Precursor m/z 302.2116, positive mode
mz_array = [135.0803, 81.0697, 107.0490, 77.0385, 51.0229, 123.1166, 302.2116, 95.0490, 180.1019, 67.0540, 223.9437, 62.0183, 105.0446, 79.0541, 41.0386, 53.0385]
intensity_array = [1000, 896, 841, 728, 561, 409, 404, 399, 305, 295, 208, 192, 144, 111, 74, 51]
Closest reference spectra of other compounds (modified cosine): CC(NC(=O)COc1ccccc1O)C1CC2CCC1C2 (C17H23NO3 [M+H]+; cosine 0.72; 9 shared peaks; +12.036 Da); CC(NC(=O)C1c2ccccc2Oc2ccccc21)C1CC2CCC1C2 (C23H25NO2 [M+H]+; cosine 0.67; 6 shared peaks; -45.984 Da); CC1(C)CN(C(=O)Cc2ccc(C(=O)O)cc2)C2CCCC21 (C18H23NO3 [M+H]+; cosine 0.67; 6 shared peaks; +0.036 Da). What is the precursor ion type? [M+H]+. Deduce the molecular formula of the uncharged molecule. C19H27NO2. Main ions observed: 180.1019 C10H14NO2+, 135.0803 C9H11O+, 123.1166 C9H15+, 107.0490 C7H7O+, 95.0490 C6H7O+, 81.0697 C6H9+, 77.0385 C6H5+, 51.0229 C4H3+. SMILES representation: CCC(Oc1ccccc1)C(=O)NC(C)C1CC2CCC1C2. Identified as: N-(1-bicyclo[2.2.1]hept-2-ylethyl)-2-phenoxybutanamide. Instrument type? Orbitrap ID-X, MSn scans merged into one pseudo-MS2. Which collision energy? stepped or merged NCE 20/30/40/60.
